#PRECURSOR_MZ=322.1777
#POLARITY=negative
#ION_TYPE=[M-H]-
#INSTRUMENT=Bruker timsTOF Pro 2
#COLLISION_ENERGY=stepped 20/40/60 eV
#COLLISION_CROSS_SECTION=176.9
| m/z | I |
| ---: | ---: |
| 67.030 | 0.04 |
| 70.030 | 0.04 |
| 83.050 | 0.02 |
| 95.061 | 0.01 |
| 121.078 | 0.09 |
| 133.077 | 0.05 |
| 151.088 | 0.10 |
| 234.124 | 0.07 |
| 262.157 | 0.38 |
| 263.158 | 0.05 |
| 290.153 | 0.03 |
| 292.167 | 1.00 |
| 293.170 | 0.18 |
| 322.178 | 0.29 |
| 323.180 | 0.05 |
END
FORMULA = C16H25N3O4
GROUPS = amide, alcohol, pyrazole
SMILES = O1CCCC(CNC(=O)C2(CO)COC2)C1c1ccnn1CC
